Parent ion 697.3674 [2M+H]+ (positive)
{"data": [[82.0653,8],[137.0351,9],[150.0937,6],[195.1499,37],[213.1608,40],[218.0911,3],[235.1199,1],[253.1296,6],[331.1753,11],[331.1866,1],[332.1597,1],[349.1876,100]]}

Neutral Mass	348.1798
Formula	C17H24N4O4
Smiles	NC(=O)c1cc(C(=O)N2CCC(NC(=O)C3CCCC3)C(O)C2)c[nH]1
Instrument	Bruker timsTOF Pro 2
Collision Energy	40 eV
Ccs	258.9
